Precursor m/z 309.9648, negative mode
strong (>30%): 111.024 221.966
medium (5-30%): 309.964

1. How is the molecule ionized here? [M-H]-
2. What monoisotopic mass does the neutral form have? 310.9728
3. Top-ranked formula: C11H10BrN3OS
4. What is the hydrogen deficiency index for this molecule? 8
5. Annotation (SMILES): c1cc(Br)cc(C=NNC2=NC(=O)C(C)S2)c1
6. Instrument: Orbitrap ID-X
7. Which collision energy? NCE 30
